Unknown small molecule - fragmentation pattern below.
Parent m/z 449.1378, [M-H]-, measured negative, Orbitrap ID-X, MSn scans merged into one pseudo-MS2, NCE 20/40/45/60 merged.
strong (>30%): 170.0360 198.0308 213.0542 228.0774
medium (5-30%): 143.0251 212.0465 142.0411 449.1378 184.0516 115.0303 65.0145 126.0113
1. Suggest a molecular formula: C24H23ClN4O3
2. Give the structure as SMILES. COc1cc2ncc(C#N)c(N3CCC(C(=O)Nc4cccc(Cl)c4)CC3)c2cc1OC
3. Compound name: N-(3-CHLOROPHENYL)-1-(3-CYANO-6,7-DIMETHOXYQUINOLIN-4-YL)PIPERIDINE-4-CARBOXAMIDE
